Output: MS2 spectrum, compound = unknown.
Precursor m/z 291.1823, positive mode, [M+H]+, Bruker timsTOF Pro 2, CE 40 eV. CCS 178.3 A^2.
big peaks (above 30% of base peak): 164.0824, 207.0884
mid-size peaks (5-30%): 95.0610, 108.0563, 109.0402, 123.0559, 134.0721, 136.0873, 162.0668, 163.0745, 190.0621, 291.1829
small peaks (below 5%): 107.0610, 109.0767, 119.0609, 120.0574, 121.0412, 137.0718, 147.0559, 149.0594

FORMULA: C15H22N4O2
SMILES: c1(C(=O)NC(C)C(C)(C)C)oc(-c2cnn(C)c2)nc1C
NAME: N-[(2R)-3,3-dimethylbutan-2-yl]-4-methyl-2-(1-methyl-1H-pyrazol-4-yl)-1,3-oxazole-5-carboxamide
